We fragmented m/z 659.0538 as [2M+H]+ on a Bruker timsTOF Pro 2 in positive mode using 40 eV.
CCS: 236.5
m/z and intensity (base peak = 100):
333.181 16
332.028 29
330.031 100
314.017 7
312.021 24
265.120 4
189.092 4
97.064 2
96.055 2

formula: C12H12ClN3O4S
precursor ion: C24H25Cl2N6O8S2+
smiles: Cc1c(Cl)cc(S(=O)(=O)Nc2ccn(C)n2)cc1C(=O)O
